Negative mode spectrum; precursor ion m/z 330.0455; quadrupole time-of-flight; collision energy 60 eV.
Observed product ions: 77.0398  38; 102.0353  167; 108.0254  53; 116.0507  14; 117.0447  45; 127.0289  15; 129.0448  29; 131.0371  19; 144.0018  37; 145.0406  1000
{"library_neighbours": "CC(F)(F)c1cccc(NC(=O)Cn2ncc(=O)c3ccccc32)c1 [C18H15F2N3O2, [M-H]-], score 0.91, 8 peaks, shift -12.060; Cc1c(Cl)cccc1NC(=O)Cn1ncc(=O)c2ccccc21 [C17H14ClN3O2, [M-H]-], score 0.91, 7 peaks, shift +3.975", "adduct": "[M-H]-", "formula": "C16H11ClFN3O2", "fragments": "145.0406 C8H5N2O-; 144.0018 C6H4ClFN-; 117.0447 C7H5N2-; 108.0254 C6H3FN-; 77.0398 C6H5-", "groups": "amide, benzene ring, aryl fluoride, aryl chloride", "smiles": "O=C(Cn1ncc(=O)c2ccccc21)Nc1cc(F)ccc1Cl", "name": "N-(2-chloro-5-fluorophenyl)-2-(4-oxo-1,4-dihydrocinnolin-1-yl)acetamide"}
